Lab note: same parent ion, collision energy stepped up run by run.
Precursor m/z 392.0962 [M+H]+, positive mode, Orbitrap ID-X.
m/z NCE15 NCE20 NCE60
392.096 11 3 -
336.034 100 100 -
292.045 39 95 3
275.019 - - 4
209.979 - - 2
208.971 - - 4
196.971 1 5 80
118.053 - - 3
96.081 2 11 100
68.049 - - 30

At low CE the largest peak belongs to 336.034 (C14H15BrN3O2+); by high CE, 96.081 (C6H10N+) is largest.
Question: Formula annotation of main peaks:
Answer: 336.034 C14H15BrN3O2+, 292.045 C13H15BrN3+, 196.971 C7H6BrN2+, 96.081 C6H10N+, 68.049 C4H6N+
Question: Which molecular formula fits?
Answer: C18H22BrN3O2
Question: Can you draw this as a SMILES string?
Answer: CC(C)(C)OC(=O)N1C2CCC(C2)C1c1nc2ccc(Br)cc2[nH]1
